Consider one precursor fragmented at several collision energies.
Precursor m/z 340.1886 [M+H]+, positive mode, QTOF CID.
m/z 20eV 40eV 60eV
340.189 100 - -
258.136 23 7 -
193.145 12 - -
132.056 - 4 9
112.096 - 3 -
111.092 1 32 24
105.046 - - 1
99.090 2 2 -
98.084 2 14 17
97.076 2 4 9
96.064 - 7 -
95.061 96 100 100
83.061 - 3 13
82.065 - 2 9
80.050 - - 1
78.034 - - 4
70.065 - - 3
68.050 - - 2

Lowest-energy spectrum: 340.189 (C17H22N7O+) on top. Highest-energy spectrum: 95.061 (C5H7N2+) on top.
Fragments: 258.136 C13H16N5O+; 193.145 C10H17N4+; 111.092 C6H11N2+; 98.084 C5H10N2+; 95.061 C5H7N2+; 83.061 C4H7N2+
Formula: C17H21N7O
Name: 1-[(1-methyl-1H-imidazol-2-yl)methyl]-4-{[3-(pyridin-3-yl)-1,2,4-oxadiazol-5-yl]methyl}piperazine
Smiles: Cn1ccnc1CN1CCN(Cc2nc(-c3cccnc3)no2)CC1
